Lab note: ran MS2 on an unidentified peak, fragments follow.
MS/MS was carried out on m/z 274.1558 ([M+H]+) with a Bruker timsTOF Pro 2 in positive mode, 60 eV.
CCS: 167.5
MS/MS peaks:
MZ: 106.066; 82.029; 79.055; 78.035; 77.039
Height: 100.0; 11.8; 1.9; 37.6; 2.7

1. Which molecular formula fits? C15H19N3O2
2. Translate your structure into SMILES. c1(C(C)C)onc(C)c1C(=O)NCCc1ccccn1
